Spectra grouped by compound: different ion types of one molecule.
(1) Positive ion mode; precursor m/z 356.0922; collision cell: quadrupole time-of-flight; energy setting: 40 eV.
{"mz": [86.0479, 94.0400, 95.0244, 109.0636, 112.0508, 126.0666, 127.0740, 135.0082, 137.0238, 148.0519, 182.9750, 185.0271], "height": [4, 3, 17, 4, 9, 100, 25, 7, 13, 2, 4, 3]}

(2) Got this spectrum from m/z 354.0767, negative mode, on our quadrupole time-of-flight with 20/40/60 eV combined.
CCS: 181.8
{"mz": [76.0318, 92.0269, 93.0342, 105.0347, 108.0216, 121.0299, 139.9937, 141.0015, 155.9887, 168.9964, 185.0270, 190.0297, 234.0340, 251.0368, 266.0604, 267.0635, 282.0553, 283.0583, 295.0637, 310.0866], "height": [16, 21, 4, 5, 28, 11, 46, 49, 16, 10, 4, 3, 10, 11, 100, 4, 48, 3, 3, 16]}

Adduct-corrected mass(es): 355.0849 from 356.0922 as [M+H]+; 355.0840 from 354.0767 as [M-H]-.
{"formula": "C14H17N3O6S", "fragments": "from the [M+H]+ precursor, 137.0238 C7H5O3+; 135.0082 C7H3O3+; 126.0666 C5H8N3O+; 112.0508 C4H6N3O+; 95.0244 C4H3N2O+", "smiles": "CCOc1ccc(S(=O)(=O)Nc2cn(C)nc2OC)cc1C(=O)O"}
